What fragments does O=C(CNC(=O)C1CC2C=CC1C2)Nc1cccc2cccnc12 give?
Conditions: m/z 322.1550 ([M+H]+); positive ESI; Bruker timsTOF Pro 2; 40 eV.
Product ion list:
strong (>30%): 145.0770 [C9H9N2+]
medium (5-30%): 77.0386 [C6H5+] 84.0446 [C4H6NO+] 91.0549 [C7H7+] 93.0700 [C7H9+] 112.0399 [C5H6NO2+] 238.0975 [C14H12N3O+]
weak (<5%): 155.0623 [C10H7N2+]
